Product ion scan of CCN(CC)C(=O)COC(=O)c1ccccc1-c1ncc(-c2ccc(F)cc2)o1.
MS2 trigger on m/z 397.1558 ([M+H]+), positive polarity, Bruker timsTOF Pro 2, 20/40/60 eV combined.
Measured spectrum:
ions:
  - {moz: 76.0307, relInt: 3}
  - {moz: 77.0386, relInt: 4}
  - {moz: 104.0261, relInt: 24}
  - {moz: 105.0338, relInt: 16}
  - {moz: 123.0246, relInt: 2}
  - {moz: 183.0610, relInt: 3}
  - {moz: 211.0557, relInt: 3}
  - {moz: 239.0517, relInt: 4}
  - {moz: 266.0619, relInt: 100}
  - {moz: 397.1568, relInt: 9}
Collision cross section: 195.5
